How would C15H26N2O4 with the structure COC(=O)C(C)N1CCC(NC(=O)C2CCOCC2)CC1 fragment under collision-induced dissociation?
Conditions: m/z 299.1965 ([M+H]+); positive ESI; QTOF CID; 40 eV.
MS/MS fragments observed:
67.055 15.0
82.065 8.3
83.073 21.6
85.065 28.5
88.076 35.8
110.097 72.5
112.076 10.8
112.112 11.2
116.071 47.9
127.123 12.3
142.086 7.4
142.123 81.4
170.118 100.0
182.118 26.9
196.134 32.2
239.176 51.8
